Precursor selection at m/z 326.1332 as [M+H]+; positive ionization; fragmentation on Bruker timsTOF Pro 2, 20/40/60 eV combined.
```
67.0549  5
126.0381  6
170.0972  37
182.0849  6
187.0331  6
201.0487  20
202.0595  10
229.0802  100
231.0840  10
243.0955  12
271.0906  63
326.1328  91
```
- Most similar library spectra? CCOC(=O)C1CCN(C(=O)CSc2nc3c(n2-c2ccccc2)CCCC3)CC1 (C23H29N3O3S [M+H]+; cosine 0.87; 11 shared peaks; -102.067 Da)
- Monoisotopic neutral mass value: 325.1249
- Candidate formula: C18H19N3OS
- Which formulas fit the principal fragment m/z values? 271.0906 C15H15N2OS+; 229.0802 C13H13N2S+; 201.0487 C11H9N2S+
- Predicted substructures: amide, thioether, benzene ring, imidazole, alkyne
- Putative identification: 2-[(1-phenyl-4,5,6,7-tetrahydro-1H-1,3-benzodiazol-2-yl)sulfanyl]-N-(prop-2-yn-1-yl)acetamide
- Predicted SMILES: C#CCNC(=O)CSc1nc2c(n1-c1ccccc1)CCCC2
